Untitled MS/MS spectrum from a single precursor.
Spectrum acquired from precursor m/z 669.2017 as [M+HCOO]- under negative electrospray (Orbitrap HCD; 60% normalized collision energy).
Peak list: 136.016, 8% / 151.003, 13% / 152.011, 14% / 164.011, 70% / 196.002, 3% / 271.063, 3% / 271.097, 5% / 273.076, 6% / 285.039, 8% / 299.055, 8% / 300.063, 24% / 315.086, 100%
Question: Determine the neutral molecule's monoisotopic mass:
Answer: 624.2054
Question: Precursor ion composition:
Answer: C30H37O17-
Question: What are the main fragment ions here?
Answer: 315.086 C17H15O6-, 300.063 C16H12O6-, 299.055 C16H11O6-, 285.039 C15H9O6-, 164.011 C8H4O4-, 152.011 C7H4O4-, 151.003 C7H3O4-, 136.016 C7H4O3-
Question: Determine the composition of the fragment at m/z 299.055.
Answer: C16H11O6-
Question: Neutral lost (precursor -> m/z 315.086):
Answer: C13H22O11
Question: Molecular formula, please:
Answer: C29H36O15
Question: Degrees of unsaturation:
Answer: 12
Question: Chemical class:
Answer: Phenylpropanoids and polyketides > Flavonoids
Question: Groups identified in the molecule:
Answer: ketone, phenol, alcohol, methoxy, glycoside, benzene ring
Question: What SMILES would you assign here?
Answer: COc1ccc(C2CC(=O)c3c(O)cc(OC4OC(COC5OC(C)C(O)C(O)C5O)C(O)C(O)C4O)cc3O2)cc1OC
Question: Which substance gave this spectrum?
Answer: Methyl hesperidin
